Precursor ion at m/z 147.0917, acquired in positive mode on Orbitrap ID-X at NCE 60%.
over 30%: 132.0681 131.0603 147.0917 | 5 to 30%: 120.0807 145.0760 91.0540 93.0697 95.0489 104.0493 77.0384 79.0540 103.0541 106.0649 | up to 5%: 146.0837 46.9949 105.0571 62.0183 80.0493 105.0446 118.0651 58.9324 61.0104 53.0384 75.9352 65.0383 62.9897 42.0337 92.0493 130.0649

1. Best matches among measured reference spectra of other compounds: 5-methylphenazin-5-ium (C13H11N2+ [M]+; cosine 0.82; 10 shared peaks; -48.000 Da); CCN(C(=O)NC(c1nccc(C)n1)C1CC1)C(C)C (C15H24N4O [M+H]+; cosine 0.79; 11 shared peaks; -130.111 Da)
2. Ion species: [M+H]+
3. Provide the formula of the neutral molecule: C9H10N2
4. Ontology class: Organoheterocyclic compounds / Benzimidazoles
5. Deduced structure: Cc1cc2nc[nH]c2cc1C
6. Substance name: 5,6-Dimethylbenzimidazole
